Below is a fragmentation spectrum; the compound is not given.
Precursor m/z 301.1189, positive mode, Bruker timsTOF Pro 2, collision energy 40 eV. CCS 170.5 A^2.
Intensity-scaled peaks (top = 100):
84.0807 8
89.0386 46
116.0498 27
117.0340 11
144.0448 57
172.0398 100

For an [M+H]+ ion, the uncharged species has mass 301.1189 - 1.0073 = 300.1116 Da.
Mass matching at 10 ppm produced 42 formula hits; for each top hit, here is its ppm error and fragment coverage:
C9H16N8O2S -0.2 ppm, 60%
C8H18ClFN6O3 +1.1 ppm, 66%
C16H16N2O4 +2.1 ppm, 100%
C10H17N6O3P +5.5 ppm, 60%
C9H13FN8O3 +7.2 ppm, 100%
Coverage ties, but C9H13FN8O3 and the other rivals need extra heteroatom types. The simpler C16H16N2O4 is right (+2.1 ppm; RDBE 10).
Annotated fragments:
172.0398 C10H6NO2+, loss of C6H11NO2
144.0448 C9H6NO+, loss of C7H11NO3
117.0340 C8H5O+, loss of C8H12N2O3
116.0498 C8H6N+, loss of C8H11NO4
89.0386 C7H5+, loss of C9H12N2O4
Structural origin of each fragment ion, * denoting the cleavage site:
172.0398 *C(=O)c1cccc(-c2cnco2)c1
144.0448 *c1cccc(-c2cnco2)c1
Everything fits O=C(O)C1CCCCN1C(=O)c1cccc(-c2cnco2)c1, a C16H16N2O4 molecule.
